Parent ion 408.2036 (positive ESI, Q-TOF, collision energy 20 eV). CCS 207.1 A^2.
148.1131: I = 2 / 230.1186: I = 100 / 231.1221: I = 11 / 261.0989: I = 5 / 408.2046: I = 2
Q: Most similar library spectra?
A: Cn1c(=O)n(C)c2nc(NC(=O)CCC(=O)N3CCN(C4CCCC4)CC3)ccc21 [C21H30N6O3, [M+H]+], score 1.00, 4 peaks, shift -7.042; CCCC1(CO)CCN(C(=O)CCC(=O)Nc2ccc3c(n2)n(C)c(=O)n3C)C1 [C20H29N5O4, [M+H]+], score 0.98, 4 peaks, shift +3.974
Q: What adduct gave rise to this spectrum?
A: [M+H]+
Q: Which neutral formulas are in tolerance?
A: C22H25N5O3 (+1.4 ppm), C14H29N7O5S (+3.0 ppm), C19H29N5O3S (-6.8 ppm); 86 CHNOPSFCl formulas within 10 ppm
Q: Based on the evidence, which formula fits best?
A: C22H25N5O3
Q: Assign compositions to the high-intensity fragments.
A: 261.0989 C12H13N4O3+, 230.1186 C14H16NO2+
Q: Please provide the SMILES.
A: Cc1cccc2c1CN(C(=O)CCC(=O)Nc1ccc3c(n1)n(C)c(=O)n3C)CC2
